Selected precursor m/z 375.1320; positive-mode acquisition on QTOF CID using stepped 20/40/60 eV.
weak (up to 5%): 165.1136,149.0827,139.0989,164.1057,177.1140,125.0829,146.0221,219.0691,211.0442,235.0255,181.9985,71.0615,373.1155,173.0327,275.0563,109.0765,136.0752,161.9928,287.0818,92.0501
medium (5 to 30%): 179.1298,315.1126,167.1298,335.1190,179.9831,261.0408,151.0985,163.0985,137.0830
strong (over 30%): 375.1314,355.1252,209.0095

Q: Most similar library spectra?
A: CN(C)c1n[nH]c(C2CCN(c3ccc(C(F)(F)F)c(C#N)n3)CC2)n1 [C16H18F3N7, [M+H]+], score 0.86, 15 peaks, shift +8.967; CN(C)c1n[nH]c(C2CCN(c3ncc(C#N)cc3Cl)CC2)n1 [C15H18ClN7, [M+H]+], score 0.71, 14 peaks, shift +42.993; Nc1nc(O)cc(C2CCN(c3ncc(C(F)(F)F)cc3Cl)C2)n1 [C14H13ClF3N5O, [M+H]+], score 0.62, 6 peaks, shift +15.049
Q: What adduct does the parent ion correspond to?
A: [M+H]+
Q: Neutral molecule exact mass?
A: 374.1234
Q: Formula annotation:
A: C15H18ClF3N6
Q: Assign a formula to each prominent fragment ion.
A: 355.1252 C15H18ClF2N6+, 315.1126 C15H16ClN6+, 209.0095 C7H5ClF3N2+, 179.1298 C9H15N4+, 167.1298 C8H15N4+
Q: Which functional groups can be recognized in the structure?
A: pyridine, piperidine, trifluoromethyl, aryl chloride
Q: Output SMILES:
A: CN(C)c1n[nH]c(C2CCN(c3ncc(C(F)(F)F)cc3Cl)CC2)n1
